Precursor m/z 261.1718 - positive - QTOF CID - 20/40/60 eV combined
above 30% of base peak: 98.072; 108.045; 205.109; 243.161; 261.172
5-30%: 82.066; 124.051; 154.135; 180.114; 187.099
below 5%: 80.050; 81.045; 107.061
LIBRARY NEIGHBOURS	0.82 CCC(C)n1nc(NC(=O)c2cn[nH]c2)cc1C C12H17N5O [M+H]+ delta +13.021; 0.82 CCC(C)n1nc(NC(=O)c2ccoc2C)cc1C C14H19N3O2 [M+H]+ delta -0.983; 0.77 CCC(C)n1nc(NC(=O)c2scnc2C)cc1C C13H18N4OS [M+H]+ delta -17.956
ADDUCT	[M+H]+
FORMULA	C14H20N4O
PRECURSOR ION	C14H21N4O+
FRAGMENTS	243.161 C14H19N4+; 205.109 C10H13N4O+; 108.045 C6H6NO+; 98.072 C4H8N3+; 82.066 C5H8N+
SMILES	CCC(C)n1nc(NC(=O)c2cc[nH]c2C)cc1C
